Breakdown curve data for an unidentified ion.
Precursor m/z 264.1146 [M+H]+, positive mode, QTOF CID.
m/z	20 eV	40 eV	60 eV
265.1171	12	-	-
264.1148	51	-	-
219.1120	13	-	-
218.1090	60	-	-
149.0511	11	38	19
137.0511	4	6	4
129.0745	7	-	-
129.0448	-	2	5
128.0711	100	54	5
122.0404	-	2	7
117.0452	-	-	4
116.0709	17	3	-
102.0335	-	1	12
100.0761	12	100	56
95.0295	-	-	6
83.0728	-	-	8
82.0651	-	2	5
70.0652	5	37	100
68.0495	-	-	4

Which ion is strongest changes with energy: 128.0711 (C6H10NO2+) at the low end, 70.0652 (C4H8N+) at the high end.
1. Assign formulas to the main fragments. 218.1090 C12H13FN3+, 149.0511 C8H6FN2+, 128.0711 C6H10NO2+, 116.0709 C5H10NO2+, 102.0335 C7H4N+, 100.0761 C5H10NO+, 70.0652 C4H8N+
2. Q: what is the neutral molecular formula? C13H14FN3O2
3. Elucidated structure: O=C(O)C1CCCN1Cc1nc2c(F)cccc2[nH]1
